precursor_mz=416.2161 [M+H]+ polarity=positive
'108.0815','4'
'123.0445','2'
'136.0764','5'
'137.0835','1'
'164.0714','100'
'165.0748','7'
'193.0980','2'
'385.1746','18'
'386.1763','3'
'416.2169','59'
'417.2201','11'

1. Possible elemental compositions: C20H28F3N3O3 (+1.3 ppm), C17H29F4N3O4 (-1.4 ppm), C18H33N5O2S2 (+3.0 ppm); 86 CHNOPSFCl formulas within 10 ppm
2. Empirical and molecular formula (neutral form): C20H28F3N3O3
3. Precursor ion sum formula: C20H29F3N3O3+
4. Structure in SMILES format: CCc1cc(C(=O)N(CC(=O)NC)CC2CCC(C(F)(F)F)CC2)cn(C)c1=O
5. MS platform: Bruker timsTOF Pro 2
6. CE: stepped 20/40/60 eV
7. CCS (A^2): 197.2
